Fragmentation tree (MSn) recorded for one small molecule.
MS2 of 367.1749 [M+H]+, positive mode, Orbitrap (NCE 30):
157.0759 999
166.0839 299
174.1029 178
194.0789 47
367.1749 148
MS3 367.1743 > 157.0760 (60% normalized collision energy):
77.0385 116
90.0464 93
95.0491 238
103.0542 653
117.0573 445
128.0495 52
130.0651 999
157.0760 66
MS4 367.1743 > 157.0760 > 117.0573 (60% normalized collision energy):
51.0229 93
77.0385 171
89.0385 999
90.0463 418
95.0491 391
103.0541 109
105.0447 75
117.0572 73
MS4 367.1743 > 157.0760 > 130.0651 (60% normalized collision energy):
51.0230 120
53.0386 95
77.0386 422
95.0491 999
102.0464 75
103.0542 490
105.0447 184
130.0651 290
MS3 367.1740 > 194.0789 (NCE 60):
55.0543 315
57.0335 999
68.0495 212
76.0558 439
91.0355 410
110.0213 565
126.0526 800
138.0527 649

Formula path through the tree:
C18H22F3N4O+ -(C8H13F3N2O)-> C10H9N2+ -(C2H2N)-> C8H7N+
C18H22F3N4O+ -(C8H13F3N2O)-> C10H9N2+ -(CHN)-> C9H8N+
C18H22F3N4O+ -(C10H11N3)-> C8H11F3NO+
Formula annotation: C18H21F3N4O. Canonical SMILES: O=C(NCc1ccccc1-n1cccn1)C1CCCN(CC(F)(F)F)C1.
